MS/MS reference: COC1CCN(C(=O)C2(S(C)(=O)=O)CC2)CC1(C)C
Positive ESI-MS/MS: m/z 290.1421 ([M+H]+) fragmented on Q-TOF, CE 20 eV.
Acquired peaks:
95.086 52
147.012 34
149.008 2
164.038 5
176.038 40
178.035 3
258.116 100
290.143 13
CCS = 161.8
